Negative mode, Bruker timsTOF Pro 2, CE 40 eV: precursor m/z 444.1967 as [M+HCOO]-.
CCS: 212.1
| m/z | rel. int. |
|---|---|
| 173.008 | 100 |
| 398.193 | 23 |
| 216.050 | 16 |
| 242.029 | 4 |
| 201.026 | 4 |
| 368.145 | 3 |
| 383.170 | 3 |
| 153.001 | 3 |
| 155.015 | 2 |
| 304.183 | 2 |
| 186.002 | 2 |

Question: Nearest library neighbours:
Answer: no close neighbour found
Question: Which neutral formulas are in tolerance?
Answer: C17H32F3N3S2 (-1.2 ppm), C19H30FN3O3S (-1.7 ppm), C13H30ClN7O5 (-3.0 ppm), C17H35FNO4PS (-5.9 ppm), C10H26F5N9S (+8.2 ppm); 77 CHNOPSFCl formulas within 10 ppm
Question: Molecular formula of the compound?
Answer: C19H30FN3O3S
Question: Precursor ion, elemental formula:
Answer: C20H31FN3O5S-
Question: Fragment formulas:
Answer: 398.193 C19H29FN3O3S-, 368.145 C17H23FN3O3S-, 242.029 C10H9FNO3S-, 216.050 C9H11FNO2S-, 173.008 C7H6FO2S-
Question: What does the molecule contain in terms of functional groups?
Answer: sulfone; tertiary amine; urea; benzene ring; piperidine; aryl fluoride
Question: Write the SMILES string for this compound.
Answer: CC(NC(=O)NC1CCN(C(C)(C)C)CC1)c1ccc(S(C)(=O)=O)c(F)c1
